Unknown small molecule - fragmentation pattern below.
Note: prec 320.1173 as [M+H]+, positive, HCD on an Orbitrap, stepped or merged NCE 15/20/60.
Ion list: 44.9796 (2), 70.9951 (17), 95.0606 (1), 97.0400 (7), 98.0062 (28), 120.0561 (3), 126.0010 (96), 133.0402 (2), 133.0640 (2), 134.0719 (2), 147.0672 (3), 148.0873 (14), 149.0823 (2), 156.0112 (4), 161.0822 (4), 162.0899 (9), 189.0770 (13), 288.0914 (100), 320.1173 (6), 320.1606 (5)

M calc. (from [M+H]+): 320.1173 - 1.0073 = 319.1100 Da
27 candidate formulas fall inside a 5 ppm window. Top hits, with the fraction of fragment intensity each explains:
C14H17N5O2S -0.9 ppm, 100%
C9H18ClN9S +1.8 ppm, 65%
C9H17F4N5OS +3.2 ppm, 52%
C13H21NO6S +3.3 ppm, 81%
C11H18FN5O3S -4.4 ppm, 96%
Top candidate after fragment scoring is C14H17N5O2S at -0.9 ppm with RDBE 9.
Taking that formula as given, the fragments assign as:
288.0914 C13H14N5OS+, loss of methanol (CH4O)
189.0770 C9H9N4O+, loss of C5H9NOS
162.0899 C8H10N4+, loss of C6H8NO2S
161.0822 C8H9N4+, loss of C6H9NO2S
148.0873 C8H10N3+, loss of C6H8N2O2S
126.0010 C5H4NOS+, loss of C9H14N4O
98.0062 C4H4NS+, loss of C10H14N4O2
Result: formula C14H17N5O2S, SMILES COCc1ncsc1C(=O)N1CCN(c2cnccn2)CC1
